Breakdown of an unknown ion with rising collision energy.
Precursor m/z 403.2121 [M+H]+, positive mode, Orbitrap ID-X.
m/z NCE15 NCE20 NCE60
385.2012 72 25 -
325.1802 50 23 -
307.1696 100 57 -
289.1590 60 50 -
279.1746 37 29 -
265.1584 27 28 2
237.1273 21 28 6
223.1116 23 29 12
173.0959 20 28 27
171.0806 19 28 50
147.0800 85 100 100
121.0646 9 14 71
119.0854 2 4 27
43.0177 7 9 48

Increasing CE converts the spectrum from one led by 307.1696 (C21H23O2+) to one led by 147.0800 (C10H11O+).
{"fragments": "385.2012 C23H29O5+; 325.1802 C21H25O3+; 307.1696 C21H23O2+; 289.1590 C21H21O+; 279.1746 C20H23O+; 265.1584 C19H21O+; 237.1273 C17H17O+; 223.1116 C16H15O+", "formula": "C23H30O6", "name": "prednisolone acetate", "smiles": "CC(=O)OCC(=O)C1(O)CCC2C3CCC4=CC(=O)C=CC4(C)C3C(O)CC21C", "reported_from": "Rehmannia glutinosa"}
